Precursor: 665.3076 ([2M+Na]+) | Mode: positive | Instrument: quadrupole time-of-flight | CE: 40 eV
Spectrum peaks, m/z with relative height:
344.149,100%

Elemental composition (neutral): C18H19N5O
